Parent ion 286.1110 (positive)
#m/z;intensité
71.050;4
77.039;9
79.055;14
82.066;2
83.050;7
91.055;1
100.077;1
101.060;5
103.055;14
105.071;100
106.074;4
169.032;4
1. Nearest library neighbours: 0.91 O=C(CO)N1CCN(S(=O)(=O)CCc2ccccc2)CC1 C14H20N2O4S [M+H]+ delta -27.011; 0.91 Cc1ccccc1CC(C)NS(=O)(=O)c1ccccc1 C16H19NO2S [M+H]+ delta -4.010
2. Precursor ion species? [M+H]+
3. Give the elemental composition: C13H19NO4S
4. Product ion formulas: 105.071 C8H9+, 103.055 C8H7+, 101.060 C5H9O2+, 83.050 C5H7O+, 77.039 C6H5+
5. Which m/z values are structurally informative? 77.039 = phenyl
6. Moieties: alcohol, sulfonamide, benzene ring
7. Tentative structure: Cc1ccc(S(=O)(=O)NC2(CO)CCOC2)c(C)c1
8. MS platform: Bruker timsTOF Pro 2
9. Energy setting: 40 eV
10. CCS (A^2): 159.5
